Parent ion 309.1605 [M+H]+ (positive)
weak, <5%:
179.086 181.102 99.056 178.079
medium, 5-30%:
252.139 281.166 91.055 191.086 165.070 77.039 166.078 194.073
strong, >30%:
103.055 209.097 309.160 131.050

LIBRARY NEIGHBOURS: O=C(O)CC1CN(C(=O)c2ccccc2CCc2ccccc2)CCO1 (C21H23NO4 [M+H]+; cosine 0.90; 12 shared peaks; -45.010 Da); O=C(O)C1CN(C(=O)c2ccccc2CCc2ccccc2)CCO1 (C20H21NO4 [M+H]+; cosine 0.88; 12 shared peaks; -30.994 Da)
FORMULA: C19H20N2O2
NEUTRAL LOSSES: CO (carbon monoxide) to 281.166
GROUPS: amide, lactam, benzene ring, piperazine
NAME: 4-[2-(2-phenylethyl)benzoyl]piperazin-2-one
SMILES: O=C1CN(C(=O)c2ccccc2CCc2ccccc2)CCN1
INSTRUMENT: Bruker timsTOF Pro 2
COLLISION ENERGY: 20/40/60 eV combined
CCS: 169.5
